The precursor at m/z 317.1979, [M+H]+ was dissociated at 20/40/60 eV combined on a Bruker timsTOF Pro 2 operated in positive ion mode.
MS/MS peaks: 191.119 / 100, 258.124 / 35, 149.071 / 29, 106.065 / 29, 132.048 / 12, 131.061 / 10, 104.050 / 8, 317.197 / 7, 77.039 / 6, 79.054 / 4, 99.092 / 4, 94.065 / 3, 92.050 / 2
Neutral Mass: 316.1899
Precursor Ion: C17H25N4O2+
Fragments: 258.124 C14H16N3O2+, 191.119 C11H15N2O+, 149.071 C8H9N2O+
Diagnostic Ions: 77.039 = phenyl
Formula: C17H24N4O2
Rdbe: 8
Groups: amide, aniline nitrogen, benzene ring
Smiles: CCCCc1noc(CNc2cccc(C(=O)NC(C)C)c2)n1
